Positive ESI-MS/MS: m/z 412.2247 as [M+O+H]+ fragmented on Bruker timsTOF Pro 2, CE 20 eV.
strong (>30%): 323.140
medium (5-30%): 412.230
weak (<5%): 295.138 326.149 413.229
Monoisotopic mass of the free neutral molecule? 395.2209
Possible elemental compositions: C20H36ClF2NS (0.0 ppm), C19H35ClFNO4 (-3.4 ppm), C23H29N3O3 (+4.1 ppm), C25H30FNO2 (-9.0 ppm), C17H32ClF2N5O (-9.7 ppm); 53 CHNOPSFCl formulas within 10 ppm
What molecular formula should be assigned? C23H29N3O3
Fragment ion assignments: 323.140 C19H19N2O3+
SMILES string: CCN(CC)CCNC(=O)c1ccc(NC(=O)C2OCCc3ccccc32)cc1
